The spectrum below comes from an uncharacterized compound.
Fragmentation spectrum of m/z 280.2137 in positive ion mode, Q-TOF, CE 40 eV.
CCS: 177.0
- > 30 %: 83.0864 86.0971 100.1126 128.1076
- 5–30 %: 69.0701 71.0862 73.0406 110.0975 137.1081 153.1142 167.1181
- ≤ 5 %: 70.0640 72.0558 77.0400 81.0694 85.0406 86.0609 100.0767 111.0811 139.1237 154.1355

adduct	[M+H]+
formula	C14H25N5O
smiles	C(=O)(Cn1nnnc1C1CCCCC1)NC(CC)CC
